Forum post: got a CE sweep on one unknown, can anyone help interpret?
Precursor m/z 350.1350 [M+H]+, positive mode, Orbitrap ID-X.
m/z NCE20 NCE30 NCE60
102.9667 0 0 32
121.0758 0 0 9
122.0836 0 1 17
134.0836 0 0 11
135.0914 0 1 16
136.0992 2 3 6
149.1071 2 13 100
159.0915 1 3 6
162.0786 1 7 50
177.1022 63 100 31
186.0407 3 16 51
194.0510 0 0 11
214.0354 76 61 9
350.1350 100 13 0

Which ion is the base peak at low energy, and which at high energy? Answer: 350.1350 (C17H24N3OS2+) and 149.1071 (C9H13N2+), respectively.
1. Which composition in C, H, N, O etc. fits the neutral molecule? C17H23N3OS2
2. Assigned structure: CN(C)c1ccc(NC(=O)CSc2nc(C(C)(C)C)cs2)cc1
